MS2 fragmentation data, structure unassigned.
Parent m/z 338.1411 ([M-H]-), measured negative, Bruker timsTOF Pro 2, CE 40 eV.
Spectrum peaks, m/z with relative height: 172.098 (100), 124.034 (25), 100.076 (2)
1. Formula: C17H22FNO5
2. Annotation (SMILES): COc1ccc(CC(=O)N(CCC(=O)O)CC2CCCO2)cc1F
